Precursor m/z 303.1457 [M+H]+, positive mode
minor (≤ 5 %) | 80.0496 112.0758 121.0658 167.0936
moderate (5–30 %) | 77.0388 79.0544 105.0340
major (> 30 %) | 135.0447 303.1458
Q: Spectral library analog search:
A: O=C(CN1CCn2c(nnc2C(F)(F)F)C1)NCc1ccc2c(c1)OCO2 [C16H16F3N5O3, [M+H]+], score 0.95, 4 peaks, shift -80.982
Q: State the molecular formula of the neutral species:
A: C15H18N4O3
Q: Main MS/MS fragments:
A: 135.0447 C8H7O2+; 79.0544 C6H7+; 77.0388 C6H5+
Q: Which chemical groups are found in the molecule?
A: methoxy; tertiary amine; benzene ring; pyrrolidine
Q: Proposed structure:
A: COC1CN(Cc2cccc3c2OCO3)CC1c1c[nH]nn1
Q: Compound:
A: 4-[(3S,4S)-1-[(1,3-dioxaindan-4-yl)methyl]-4-methoxypyrrolidin-3-yl]-1H-1,2,3-triazole
Q: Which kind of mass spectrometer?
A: Bruker timsTOF Pro 2
Q: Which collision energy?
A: stepped 20/40/60 eV
Q: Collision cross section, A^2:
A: 166.6
